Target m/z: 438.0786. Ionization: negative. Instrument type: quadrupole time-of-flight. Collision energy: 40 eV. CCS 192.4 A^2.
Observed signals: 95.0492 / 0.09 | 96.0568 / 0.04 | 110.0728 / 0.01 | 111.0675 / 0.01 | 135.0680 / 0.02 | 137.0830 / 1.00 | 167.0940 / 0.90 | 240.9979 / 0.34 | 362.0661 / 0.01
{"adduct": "[M+HCOO]-", "formula": "C16H20BrN5O2", "smiles": "Cc1cc(CNC(=O)NCc2nnc3n2CCOCC3)ccc1Br"}
